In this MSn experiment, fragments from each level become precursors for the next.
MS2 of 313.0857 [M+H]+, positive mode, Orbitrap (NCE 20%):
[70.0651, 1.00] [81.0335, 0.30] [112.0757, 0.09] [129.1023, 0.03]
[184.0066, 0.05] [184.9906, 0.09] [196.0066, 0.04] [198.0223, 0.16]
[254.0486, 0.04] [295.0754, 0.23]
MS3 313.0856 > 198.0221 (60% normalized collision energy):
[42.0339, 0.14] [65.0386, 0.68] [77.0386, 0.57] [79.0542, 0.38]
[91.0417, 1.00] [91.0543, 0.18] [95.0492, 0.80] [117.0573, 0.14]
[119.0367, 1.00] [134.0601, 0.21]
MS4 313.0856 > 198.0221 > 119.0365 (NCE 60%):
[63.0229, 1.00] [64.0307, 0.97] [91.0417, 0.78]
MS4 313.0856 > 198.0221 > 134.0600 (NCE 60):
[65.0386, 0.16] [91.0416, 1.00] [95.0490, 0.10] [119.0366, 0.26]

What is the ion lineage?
C13H17N2O5S+ -(C5H9NO2)-> C8H8NO3S+
{"formula": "C13H16N2O5S", "smiles": "CNC(=O)C1CCCN1S(=O)(=O)c1ccccc1C(=O)O"}
